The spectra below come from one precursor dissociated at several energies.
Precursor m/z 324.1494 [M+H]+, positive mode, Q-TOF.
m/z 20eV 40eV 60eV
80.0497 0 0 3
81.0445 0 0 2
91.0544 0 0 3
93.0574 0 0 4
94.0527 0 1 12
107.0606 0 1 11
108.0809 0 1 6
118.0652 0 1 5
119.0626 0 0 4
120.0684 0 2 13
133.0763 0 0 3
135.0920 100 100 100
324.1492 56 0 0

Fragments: 135.0920 C8H11N2+, 120.0684 C7H8N2+, 107.0606 C6H7N2+, 94.0527 C5H6N2+
Formula: C14H21N5O2S
Smiles: CC(C)n1cnc(S(=O)(=O)NCc2cn3c(n2)CCCC3)c1
